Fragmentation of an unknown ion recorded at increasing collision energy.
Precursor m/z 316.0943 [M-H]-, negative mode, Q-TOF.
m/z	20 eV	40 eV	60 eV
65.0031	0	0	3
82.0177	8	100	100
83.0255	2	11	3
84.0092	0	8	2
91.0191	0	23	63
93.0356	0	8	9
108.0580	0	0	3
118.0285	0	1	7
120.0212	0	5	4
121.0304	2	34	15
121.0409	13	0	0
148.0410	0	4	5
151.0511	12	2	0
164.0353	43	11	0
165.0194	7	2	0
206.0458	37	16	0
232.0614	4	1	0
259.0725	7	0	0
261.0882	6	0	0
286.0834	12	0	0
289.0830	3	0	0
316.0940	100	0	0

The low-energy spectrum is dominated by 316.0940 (C15H14N3O5-), the high-energy spectrum by 82.0177 (C3H2N2O-).
- Elemental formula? C15H15N3O5
- In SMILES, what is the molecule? O=C(NC1COCC1Oc1cn[nH]c1)c1ccc2c(c1)OCO2
